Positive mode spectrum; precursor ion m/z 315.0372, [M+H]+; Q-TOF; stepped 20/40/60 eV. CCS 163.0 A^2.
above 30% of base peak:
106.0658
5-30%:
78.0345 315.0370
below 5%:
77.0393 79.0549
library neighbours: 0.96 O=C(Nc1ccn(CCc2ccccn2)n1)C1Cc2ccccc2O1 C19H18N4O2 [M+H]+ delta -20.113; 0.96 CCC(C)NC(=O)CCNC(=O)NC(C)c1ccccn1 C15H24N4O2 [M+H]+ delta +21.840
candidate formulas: C13H12ClFN2O2S (+2.3 ppm), C7H14ClF3N2O4S (-5.0 ppm), C8H6F4N4O5 (+7.9 ppm), C10H8ClFN6O3 (-9.9 ppm); 90 CHNOPSFCl formulas within 10 ppm
formula: C13H12ClFN2O2S
smiles: CC(NS(=O)(=O)c1cccc(Cl)c1F)c1ccccn1
